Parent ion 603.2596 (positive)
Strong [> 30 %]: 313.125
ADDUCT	[2M+Na]+
NEUTRAL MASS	290.1354
FORMULA	C12H17F3N4O
INSTRUMENT	Bruker timsTOF Pro 2
COLLISION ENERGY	stepped 20/40/60 eV
CCS	240.6
